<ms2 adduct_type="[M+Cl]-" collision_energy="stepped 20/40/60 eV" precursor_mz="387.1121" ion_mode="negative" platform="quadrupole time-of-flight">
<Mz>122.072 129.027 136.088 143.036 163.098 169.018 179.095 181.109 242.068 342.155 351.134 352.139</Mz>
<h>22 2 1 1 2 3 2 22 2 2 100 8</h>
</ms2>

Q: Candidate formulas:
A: C15H21ClN6O2 (+3.5 ppm), C10H22Cl2N10 (+6.0 ppm), C12H22ClF5N4 (-7.4 ppm), C16H16N8O2 (+8.7 ppm), C10H23F3N4O4S (+9.9 ppm); 76 CHNOPSFCl formulas within 10 ppm
Q: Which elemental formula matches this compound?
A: C15H21ClN6O2
Q: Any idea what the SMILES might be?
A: Cc1n[nH]c(C2CCC(CNC(=O)Cn3nc(C)c(Cl)c3C)O2)n1
